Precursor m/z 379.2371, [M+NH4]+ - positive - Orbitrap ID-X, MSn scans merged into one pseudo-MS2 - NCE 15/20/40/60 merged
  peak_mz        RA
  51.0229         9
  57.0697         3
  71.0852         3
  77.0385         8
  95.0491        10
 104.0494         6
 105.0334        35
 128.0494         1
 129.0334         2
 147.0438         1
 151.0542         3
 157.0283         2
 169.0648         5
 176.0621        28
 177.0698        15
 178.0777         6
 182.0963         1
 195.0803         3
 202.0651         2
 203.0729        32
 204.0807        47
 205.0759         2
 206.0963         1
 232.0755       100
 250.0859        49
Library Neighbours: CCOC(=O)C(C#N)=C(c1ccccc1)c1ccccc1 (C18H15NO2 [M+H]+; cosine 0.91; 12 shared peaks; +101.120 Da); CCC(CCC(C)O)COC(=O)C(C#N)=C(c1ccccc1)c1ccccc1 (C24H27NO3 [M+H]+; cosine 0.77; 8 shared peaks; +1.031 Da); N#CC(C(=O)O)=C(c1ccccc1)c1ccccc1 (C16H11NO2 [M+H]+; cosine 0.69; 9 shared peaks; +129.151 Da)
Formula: C24H27NO2
Precursor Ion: C24H31N2O2+
Fragments: 250.0859 C16H12NO2+, 232.0755 C16H10NO+, 204.0807 C15H10N+
Class: Benzene and substituted derivatives / Diphenylmethanes
Smiles: CCCCC(CC)COC(=O)C(C#N)=C(c1ccccc1)c1ccccc1
Name: Octocrylene
